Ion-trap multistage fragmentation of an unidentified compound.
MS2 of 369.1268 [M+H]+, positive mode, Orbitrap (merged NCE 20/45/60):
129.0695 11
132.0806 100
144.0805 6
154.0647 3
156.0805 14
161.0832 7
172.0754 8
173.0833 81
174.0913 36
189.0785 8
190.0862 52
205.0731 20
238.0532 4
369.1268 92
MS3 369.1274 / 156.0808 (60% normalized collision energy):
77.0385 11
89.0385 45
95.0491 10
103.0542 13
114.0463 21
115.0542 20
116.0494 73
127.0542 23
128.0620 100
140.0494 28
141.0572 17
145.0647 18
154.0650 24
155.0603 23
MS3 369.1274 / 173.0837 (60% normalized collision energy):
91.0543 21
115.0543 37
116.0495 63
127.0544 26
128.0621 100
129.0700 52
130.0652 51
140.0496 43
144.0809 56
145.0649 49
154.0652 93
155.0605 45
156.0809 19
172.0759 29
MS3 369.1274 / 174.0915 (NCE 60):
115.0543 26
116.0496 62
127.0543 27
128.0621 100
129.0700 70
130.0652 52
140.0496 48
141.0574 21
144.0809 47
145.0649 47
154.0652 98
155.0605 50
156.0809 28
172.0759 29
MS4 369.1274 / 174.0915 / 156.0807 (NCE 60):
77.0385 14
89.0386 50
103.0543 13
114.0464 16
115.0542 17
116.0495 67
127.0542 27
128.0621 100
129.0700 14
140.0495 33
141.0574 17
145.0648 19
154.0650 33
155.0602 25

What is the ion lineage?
C20H21N2O3S+, minus C9H11NO3S gives C11H10N+
C20H21N2O3S+, minus C9H10NO2S gives C11H11NO+
C20H21N2O3S+, minus C9H9NO2S gives C11H12NO+, minus H2O gives C11H10N+
Q: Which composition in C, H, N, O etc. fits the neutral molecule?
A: C20H20N2O3S
Q: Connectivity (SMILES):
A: Cc1cc(=O)[nH]c2c(C)cc(S(=O)(=O)N3CCc4ccccc4C3)cc12
